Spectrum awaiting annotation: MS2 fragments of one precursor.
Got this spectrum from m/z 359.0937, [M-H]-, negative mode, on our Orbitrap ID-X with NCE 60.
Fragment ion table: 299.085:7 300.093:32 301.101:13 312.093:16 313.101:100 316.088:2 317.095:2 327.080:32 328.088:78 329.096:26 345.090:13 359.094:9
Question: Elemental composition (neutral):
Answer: C20H13FN4O2
Question: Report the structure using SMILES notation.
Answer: O=[N+]([O-])c1ccc(-c2nc(-c3ccc(F)cc3)c(-c3ccncc3)[nH]2)cc1
